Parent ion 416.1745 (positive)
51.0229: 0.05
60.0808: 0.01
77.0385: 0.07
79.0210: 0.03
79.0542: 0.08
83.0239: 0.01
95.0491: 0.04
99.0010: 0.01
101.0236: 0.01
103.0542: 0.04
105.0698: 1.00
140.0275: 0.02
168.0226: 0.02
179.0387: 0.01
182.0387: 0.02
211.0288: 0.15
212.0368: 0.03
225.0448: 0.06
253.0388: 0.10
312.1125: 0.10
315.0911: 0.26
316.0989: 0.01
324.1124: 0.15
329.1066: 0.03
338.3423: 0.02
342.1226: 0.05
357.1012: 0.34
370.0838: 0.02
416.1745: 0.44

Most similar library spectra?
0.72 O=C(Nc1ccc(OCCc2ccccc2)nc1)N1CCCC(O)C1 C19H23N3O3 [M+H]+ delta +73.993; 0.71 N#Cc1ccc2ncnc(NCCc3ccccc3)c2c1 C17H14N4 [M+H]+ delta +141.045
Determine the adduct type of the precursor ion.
[M+H]+
Composition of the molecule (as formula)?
C20H25N5O3S
Parent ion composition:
C20H26N5O3S+
Fingerprint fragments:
77.0385 = phenyl
What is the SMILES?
Cn1c(=O)n(Cc2ccc(C)cc2)c(=O)c2c1nc(SCC(=O)NCCC)n2C
Instrument:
Orbitrap ID-X, MSn scans merged into one pseudo-MS2
Energy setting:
stepped or merged NCE 20/30/40/60
